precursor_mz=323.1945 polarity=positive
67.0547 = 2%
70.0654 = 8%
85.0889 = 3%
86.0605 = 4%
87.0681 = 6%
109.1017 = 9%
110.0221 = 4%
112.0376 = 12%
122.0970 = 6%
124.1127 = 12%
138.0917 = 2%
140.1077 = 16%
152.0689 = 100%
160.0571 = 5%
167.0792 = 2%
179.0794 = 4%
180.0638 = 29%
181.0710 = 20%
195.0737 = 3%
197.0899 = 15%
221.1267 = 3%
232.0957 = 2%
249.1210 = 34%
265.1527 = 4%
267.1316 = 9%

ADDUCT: [M+H]+
CANDIDATE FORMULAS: C15H25F3N2O2 (+1.3 ppm), C18H27FN2S (-2.1 ppm), C13H30N4OS2 (+3.5 ppm), C14H31N2O2PS (+8.8 ppm); 24 CHNOPSFCl formulas within 10 ppm
FORMULA: C15H25F3N2O2
RDBE: 3
SMILES: C(N1CCCC(NC2CC(C)(C)OC2(C)C)C1=O)C(F)(F)F
NAME: 3-[(2,2,5,5-tetramethyloxolan-3-yl)amino]-1-(2,2,2-trifluoroethyl)piperidin-2-one
INSTRUMENT: Bruker timsTOF Pro 2
COLLISION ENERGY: 40 eV
CCS: 173.0
